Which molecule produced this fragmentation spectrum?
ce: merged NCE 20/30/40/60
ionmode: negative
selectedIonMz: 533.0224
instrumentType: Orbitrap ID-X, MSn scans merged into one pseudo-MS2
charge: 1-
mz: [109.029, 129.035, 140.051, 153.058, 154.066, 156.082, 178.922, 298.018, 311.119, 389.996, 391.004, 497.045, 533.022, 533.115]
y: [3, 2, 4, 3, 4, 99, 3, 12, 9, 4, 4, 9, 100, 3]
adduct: [M-H]-
formula: C25H18Cl3FN2O4
smiles: c1ccc2c(c(C)cn2C(=O)c2c(-c3c(Cl)cc(Cl)cc3Cl)noc2C(C)(C)F)c1C=CC(=O)O
name: Safusidenib
